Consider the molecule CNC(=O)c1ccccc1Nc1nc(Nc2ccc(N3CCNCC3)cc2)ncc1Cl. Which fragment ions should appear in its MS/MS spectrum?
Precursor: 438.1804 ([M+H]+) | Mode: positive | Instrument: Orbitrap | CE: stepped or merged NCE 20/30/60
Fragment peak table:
Ion m/z|Abund
120.080|4
289.109|4
314.104|5
315.112|5
316.119|3
326.104|2
328.119|3
330.135|100
372.170|26
407.139|32
438.180|27
